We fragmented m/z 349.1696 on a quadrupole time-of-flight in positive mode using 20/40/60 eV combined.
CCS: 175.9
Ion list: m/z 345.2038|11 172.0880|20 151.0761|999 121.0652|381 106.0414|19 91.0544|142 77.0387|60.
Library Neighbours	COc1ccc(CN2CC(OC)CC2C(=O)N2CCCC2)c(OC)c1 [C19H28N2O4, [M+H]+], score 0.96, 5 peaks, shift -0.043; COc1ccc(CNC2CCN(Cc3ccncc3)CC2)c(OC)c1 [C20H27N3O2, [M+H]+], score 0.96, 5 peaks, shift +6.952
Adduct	[M+H]+
Formula	C17H24N4O2S
Diagnostic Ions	121.0652 = methoxybenzyl; 91.0544 = benzyl/tropylium; 77.0387 = phenyl
Smiles	COc1ccc(CN2CCCN(c3nc(C)ns3)CC2)c(OC)c1
Name	1-[(2,4-dimethoxyphenyl)methyl]-4-(3-methyl-1,2,4-thiadiazol-5-yl)-1,4-diazepane
